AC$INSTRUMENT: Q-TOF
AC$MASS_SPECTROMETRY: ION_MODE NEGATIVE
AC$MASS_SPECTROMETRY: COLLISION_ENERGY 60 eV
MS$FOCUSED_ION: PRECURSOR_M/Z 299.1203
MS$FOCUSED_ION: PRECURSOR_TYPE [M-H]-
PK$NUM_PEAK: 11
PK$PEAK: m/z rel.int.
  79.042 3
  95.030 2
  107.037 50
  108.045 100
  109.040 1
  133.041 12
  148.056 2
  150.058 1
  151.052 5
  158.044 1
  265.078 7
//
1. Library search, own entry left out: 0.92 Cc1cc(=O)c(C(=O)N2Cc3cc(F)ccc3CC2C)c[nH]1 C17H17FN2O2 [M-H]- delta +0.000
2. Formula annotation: C17H17FN2O2
3. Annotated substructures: amide, benzene ring, pyridine, aryl fluoride
4. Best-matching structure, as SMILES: Cc1cc(=O)c(C(=O)N2CCc3ccc(F)cc3C2C)c[nH]1
5. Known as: 5-(7-fluoro-1-methyl-1,2,3,4-tetrahydroisoquinoline-2-carbonyl)-2-methyl-1,4-dihydropyridin-4-one
